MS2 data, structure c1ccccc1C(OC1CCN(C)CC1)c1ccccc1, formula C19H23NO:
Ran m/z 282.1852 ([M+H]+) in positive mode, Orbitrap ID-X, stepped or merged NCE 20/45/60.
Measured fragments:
Big peaks [above 30% of base peak]: 116.1069 / 152.0621 / 165.0699 / 167.0855 / 282.1850
Mid-size peaks [5-30%]: 44.0495 / 114.0913 / 166.0778
